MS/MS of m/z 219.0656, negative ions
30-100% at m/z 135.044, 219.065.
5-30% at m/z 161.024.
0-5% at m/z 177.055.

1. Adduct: [M-H]-
2. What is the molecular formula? C12H12O4
3. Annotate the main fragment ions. 177.055 C10H9O3-, 135.044 C8H7O2-
4. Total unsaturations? 7
5. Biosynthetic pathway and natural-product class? Shikimates and Phenylpropanoids; Diarylheptanoids
6. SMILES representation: C(=Cc1ccc(O)c(O)c1)C(O)=CC(C)=O
7. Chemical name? hispolon
8. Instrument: Orbitrap ID-X
9. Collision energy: NCE 20%
